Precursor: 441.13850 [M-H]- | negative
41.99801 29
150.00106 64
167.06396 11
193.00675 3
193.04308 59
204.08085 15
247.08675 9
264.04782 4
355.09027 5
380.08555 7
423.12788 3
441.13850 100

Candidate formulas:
C25H22N4O2S (-1.3 ppm), C10H23F5N10S2 (-2.5 ppm), C18H24F5N2O3P (+3.0 ppm), C15H17F3N10O3 (+4.7 ppm); 127 CHNOPSFCl formulas within 5 ppm
Predicted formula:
C25H22N4O2S
Main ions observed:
247.08675 C16H11N2O-, 193.04308 C9H9N2OS-, 167.06396 C8H11N2S-, 150.00106 C7H4NOS-, 41.99801 CNO-
Identify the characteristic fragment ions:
41.99801 = cyanate
Substructures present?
amide, tertiary amine, benzene ring, pyridine, thiophene
Elucidated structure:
CN1CCc2c(sc(NC(=O)c3cc(-c4ccccc4)nc4ccccc34)c2C(N)=O)C1
Which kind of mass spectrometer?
Orbitrap ID-X
Collision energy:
NCE 20/45/60 merged
